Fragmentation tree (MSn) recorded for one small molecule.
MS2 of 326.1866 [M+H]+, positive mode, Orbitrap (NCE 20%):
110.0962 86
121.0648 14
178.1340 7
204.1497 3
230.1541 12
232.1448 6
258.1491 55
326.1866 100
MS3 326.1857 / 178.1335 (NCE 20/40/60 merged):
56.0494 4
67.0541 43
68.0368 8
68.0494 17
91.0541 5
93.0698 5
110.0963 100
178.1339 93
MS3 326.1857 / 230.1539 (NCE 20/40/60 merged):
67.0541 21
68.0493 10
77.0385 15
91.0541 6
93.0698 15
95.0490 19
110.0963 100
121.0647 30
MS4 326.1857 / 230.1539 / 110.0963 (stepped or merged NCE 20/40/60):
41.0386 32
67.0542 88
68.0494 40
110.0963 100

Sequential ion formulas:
C19H24N3O2+, minus C9H8O2 gives C10H16N3+
C19H24N3O2+, minus C4H4N2O gives C15H20NO+, minus C8H8O gives C7H12N+
formula	C19H23N3O2
smiles	C1C2CCC(CC1n1cccn1)N2C(=O)C(C)Oc1ccccc1
